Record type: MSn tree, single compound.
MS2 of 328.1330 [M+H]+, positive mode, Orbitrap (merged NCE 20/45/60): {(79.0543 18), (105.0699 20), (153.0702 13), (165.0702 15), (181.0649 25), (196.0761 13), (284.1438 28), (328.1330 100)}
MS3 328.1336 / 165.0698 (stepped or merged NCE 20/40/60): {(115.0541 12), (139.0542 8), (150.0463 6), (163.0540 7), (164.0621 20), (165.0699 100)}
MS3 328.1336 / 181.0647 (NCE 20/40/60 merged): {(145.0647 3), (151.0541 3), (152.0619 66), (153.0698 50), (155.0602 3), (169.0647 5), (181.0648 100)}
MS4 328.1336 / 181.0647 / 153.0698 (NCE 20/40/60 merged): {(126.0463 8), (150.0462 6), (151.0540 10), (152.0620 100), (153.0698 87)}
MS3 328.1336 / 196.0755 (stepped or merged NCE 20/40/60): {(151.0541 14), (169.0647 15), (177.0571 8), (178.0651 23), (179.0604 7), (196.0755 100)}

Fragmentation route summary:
C22H18NO2+, minus C9H8O gives C13H10NO+
{"formula": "C22H17NO2", "smiles": "c1ccc2c(=O)n(-c3ccc(C)cc3C)c(=O)c3ccccc3c2c1"}
